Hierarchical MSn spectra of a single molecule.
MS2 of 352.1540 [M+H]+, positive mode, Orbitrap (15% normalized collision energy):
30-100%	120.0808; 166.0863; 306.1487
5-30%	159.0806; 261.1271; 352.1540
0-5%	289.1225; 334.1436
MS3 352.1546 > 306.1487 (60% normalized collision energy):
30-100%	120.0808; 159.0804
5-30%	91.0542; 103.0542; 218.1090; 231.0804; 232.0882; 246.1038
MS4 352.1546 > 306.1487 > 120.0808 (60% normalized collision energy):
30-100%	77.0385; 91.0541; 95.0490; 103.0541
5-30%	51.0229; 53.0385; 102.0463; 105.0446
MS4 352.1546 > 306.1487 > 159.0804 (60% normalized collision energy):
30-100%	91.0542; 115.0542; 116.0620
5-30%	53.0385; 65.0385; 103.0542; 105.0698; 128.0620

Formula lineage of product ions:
C21H22NO4+ -(CH2O2)-> C20H20NO2+ -(C12H10O2)-> C8H10N+
C21H22NO4+ -(CH2O2)-> C20H20NO2+ -(C9H9NO)-> C11H11O+
FORMULA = C21H21NO4
SMILES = C(C(=O)NC(Cc1ccccc1)C(=O)O)c1coc2cc(C)c(C)cc12
